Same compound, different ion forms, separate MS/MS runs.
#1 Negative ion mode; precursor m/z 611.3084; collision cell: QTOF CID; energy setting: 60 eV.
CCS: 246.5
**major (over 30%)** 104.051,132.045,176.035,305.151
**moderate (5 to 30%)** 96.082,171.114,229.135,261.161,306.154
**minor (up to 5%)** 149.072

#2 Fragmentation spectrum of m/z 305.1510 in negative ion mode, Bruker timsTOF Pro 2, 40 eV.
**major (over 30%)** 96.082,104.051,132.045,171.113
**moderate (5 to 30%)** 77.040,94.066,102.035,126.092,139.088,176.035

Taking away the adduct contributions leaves 306.1578 from 611.3084 as [2M-H]-, 306.1583 from 305.1510 as [M-H]-.
Anyone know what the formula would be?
C16H22N2O4
What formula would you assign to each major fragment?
from the [2M-H]- precursor, 305.151 C16H21N2O4-; 176.035 C9H6NO3-; 132.045 C8H6NO-; 104.051 C7H6N-; 96.082 C6H10N-
Give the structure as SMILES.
COC1CCC(C)N(C(=O)NCc2cccc(C(=O)O)c2)C1
